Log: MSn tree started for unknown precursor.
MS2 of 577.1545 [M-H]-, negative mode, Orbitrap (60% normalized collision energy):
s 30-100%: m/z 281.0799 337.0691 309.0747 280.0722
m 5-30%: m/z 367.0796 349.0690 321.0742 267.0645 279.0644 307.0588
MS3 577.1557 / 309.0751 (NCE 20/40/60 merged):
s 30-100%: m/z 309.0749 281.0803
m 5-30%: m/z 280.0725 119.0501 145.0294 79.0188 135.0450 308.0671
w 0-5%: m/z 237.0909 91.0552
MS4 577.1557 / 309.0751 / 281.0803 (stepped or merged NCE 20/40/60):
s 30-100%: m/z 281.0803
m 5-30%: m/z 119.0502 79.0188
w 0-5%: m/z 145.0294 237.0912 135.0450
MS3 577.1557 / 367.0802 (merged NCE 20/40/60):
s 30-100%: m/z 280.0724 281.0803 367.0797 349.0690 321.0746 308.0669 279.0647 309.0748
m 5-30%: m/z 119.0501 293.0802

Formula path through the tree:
C27H29O14-, minus C9H16O9 gives C18H13O5-, minus CO gives C17H13O4-
C27H29O14-, minus C7H14O7 gives C20H15O7-
Anyone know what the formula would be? C27H30O14
Compound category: Phenylpropanoids and polyketides > Flavonoids > Flavonoid glycosides
Which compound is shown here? chrisin-6,8-C-glycoside
Translate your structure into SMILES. C1(O)C(O)C(CO)OC(c2c(O)c(C3OC(CO)C(O)C(O)C3O)c(O)c3c(=O)cc(-c4ccccc4)oc23)C1O
Which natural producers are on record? Passiflora quadrangularis, Lychnophora ericoides
